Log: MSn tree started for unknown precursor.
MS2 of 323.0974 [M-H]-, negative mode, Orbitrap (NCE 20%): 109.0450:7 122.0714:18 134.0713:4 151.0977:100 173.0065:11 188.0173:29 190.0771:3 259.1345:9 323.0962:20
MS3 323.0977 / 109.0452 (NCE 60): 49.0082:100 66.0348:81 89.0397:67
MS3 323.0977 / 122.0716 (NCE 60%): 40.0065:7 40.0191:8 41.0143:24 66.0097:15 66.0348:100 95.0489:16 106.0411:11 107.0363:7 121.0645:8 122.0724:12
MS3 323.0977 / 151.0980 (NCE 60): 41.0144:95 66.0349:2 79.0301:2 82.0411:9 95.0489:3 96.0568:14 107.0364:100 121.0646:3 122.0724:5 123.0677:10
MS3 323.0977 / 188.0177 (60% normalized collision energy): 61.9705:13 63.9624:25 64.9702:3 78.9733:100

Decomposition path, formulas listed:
C14H16FN4O2S-, minus C7H10N4O2S gives C7H6F-
C14H16FN4O2S-, minus C8H8FNO2S gives C6H8N3-
C14H16FN4O2S-, minus C7H5FO2S gives C7H11N4-
{"formula": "C14H17FN4O2S", "name": "3-{1-[(3-FLUOROPHENYL)METHANESULFONYL]PYRROLIDIN-2-YL}-5-METHYL-4H-1,2,4-TRIAZOLE", "smiles": "Cc1nc(C2CCCN2S(=O)(=O)Cc2cccc(F)c2)n[nH]1"}
